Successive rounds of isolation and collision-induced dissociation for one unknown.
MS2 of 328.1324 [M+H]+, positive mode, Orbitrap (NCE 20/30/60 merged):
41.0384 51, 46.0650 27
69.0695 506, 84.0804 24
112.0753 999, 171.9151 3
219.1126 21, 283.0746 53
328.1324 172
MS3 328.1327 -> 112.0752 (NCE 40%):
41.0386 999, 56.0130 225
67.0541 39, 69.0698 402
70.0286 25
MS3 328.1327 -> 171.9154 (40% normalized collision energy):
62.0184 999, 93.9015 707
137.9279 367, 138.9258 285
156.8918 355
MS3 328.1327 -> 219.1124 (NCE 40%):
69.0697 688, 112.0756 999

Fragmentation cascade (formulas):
C14H22N3O4S+ -(C8H12N2O3S)-> C6H10NO+
C14H22N3O4S+ -(C2H7NO2S)-> C12H15N2O2+
FORMULA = C14H21N3O4S
SMILES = CN(C)S(=O)(=O)Nc1cccc(OC(=O)N2CCCCC2)c1
NAME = 3-((Dimethylsulfamoyl)amino)phenyl piperidine-1-carboxylate
